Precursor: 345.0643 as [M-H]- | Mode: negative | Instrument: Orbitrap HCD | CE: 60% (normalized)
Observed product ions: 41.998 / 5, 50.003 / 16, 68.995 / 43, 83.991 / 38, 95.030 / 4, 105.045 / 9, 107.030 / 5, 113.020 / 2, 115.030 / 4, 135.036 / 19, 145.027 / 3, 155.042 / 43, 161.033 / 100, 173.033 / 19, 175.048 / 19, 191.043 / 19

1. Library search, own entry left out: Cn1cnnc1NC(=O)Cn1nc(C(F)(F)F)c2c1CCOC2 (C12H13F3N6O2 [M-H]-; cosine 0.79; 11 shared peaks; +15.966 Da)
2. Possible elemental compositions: C13H19ClF3O3P (+1.0 ppm), C12H16Cl2N6O2 (+1.1 ppm), C13H13F3N4O2S (+1.3 ppm), C16H15FN4S2 (-1.9 ppm), C10H12ClFN8O3 (+3.1 ppm); 52 CHNOPSFCl formulas within 5 ppm
3. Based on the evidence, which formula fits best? C13H13F3N4O2S
4. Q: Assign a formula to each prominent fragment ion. 191.043 C7H6F3N2O-, 175.048 C7H6F3N2-, 173.033 C7H4F3N2-, 161.033 C6H4F3N2-, 155.042 C7H5F2N2-, 83.991 C3H2NS-, 68.995 CF3-, 50.003 C3N-
5. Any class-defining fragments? 41.998 = cyanate
6. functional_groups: amide, pyrazole, thiazole, trifluoromethyl
7. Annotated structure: C(C(=O)NCc1nccs1)n1nc(C(F)(F)F)c2c1CCOC2
